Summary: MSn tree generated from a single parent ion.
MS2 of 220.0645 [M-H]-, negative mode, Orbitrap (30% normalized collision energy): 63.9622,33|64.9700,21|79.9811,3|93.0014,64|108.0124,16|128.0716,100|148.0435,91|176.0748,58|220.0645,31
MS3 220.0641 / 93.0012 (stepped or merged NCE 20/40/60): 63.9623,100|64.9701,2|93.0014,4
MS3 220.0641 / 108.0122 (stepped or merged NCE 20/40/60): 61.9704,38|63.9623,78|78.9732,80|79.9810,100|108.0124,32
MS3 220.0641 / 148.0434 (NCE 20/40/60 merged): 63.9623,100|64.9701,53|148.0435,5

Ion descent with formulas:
C8H14NO4S-, minus C6H9NO2 gives C2H5O2S-
C8H14NO4S-, minus C6H8O2 gives C2H6NO2S-
C8H14NO4S-, minus C3H4O2 gives C5H10NO2S-
{"formula": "C8H15NO4S", "smiles": "CCS(=O)(=O)N1CCC(C(=O)O)CC1"}
